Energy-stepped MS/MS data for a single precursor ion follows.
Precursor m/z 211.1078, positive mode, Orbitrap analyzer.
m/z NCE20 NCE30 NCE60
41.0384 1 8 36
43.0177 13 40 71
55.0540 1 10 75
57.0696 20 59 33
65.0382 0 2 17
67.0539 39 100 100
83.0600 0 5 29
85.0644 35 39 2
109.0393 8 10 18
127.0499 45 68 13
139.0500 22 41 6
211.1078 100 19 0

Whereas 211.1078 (C10H15N2O3+) is the most intense fragment under gentle conditions, 67.0539 (C5H7+) prevails under harsh ones.
1. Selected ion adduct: [M+H]+
2. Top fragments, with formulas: 139.0500 C6H7N2O2+; 127.0499 C5H7N2O2+; 109.0393 C5H5N2O+; 85.0644 C5H9O+; 83.0600 C4H7N2+; 67.0539 C5H7+; 65.0382 C5H5+; 57.0696 C4H9+
3. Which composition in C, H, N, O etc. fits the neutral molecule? C10H14N2O3
4. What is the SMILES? Cc1c(C(=O)O)cnn1C1CCOCC1
5. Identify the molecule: 5-methyl-1-(oxan-4-yl)-1H-pyrazole-4-carboxylic acid
